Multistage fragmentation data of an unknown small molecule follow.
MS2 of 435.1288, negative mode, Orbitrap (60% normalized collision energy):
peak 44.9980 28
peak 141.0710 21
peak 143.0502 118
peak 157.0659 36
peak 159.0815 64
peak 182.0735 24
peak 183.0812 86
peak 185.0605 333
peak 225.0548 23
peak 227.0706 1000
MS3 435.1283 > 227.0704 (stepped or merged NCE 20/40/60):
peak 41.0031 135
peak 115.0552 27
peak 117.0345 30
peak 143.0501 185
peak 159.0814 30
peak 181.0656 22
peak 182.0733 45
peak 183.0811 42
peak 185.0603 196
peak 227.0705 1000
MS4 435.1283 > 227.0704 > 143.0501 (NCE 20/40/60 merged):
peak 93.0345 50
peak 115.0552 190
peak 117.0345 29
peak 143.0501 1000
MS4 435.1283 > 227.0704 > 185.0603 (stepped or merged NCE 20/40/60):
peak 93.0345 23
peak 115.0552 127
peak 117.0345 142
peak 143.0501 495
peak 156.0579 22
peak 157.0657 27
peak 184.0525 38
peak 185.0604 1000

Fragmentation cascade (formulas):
C21H23O10- -(C7H12O7)-> C14H11O3- -(C4H4O2)-> C10H7O-
C21H23O10- -(C7H12O7)-> C14H11O3- -(C2H2O)-> C12H9O2-
ADDUCT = [M+HCOO]-
FORMULA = C20H22O8
CLASS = Phenylpropanoids and polyketides > Stilbenes > Stilbene glycosides
NP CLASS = Shikimates and Phenylpropanoids > Stilbenoids
SMILES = OCC1OC(Oc2cc(O)cc(C=Cc3ccc(O)cc3)c2)C(O)C(O)C1O
NAME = Resveratrol 3-Glucoside
